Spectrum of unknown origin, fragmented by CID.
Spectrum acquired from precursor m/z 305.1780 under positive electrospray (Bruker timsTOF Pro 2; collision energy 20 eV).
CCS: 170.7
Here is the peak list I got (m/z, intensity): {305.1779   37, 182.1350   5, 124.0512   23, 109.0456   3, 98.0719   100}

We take [M+H]+, so the intact neutral weighs 305.1780 - 1.0073 = 304.1707 Da.
Elemental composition C16H21FN4O (+2.6 ppm, RDBE 8), picked from 17 formulas within 10 ppm.
Breaking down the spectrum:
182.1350 C11H17FN+, loss of C5H5N3O
124.0512 C5H6N3O+, loss of C11H16FN
109.0456 C7H6F+, loss of C9H16N4O; fluorobenzyl
98.0719 C4H8N3+, loss of C12H14FNO
Observed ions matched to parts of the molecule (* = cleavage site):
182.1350 *NC(Cc1ccc(F)cc1)C(C)C
124.0512 *C(=O)Nc1ccnn1C
109.0456 *Cc1ccc(F)cc1
98.0719 *Nc1ccnn1C
The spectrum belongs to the C16H21FN4O compound CC(C)C(Cc1ccc(F)cc1)NC(=O)Nc1ccnn1C.
